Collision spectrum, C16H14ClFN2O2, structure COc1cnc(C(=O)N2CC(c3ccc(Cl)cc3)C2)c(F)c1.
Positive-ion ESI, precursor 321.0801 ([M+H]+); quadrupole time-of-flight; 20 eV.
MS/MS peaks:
strong (>30%): 154.0303 [C7H5FNO2+] 321.0803 [C16H15ClFN2O2+] 151.0312 [C9H8Cl+]
medium (5-30%): 183.0568 [C8H8FN2O2+] 126.0354 [C6H5FNO+]
weak (<5%): 125.0157 [C7H6Cl+] 115.0545 [C9H7+] 116.0622 [C9H8+]
